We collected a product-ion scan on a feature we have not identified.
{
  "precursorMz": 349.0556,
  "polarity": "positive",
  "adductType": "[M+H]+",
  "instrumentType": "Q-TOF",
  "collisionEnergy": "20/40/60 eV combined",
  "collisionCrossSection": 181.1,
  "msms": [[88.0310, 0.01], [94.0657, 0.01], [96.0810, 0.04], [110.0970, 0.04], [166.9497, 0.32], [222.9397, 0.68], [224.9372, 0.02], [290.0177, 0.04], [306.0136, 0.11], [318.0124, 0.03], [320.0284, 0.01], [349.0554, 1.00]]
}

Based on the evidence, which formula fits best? C16H17BrN2O2
Inferred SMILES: CN1CC2(CCN(C(=O)c3cc4cccc(Br)c4o3)C2)C1
Putative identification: 6-(7-bromo-1-benzofuran-2-carbonyl)-2-methyl-2,6-diazaspiro[3.4]octane
